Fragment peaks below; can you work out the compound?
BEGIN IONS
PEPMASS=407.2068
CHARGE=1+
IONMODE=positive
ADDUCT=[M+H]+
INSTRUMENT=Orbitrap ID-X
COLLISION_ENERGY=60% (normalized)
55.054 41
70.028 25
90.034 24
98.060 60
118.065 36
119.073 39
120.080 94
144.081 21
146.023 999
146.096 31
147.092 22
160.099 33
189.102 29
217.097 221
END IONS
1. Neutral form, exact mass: 406.2005
2. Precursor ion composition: C23H27N4O3+
3. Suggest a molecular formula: C23H26N4O3
4. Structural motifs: amide, aniline nitrogen, benzene ring, piperazine, pyrrolidine
5. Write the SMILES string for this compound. O=C(Nc1ccc(C(=O)N2CCCC2)cc1)C(=O)N1CCN(c2ccccc2)CC1
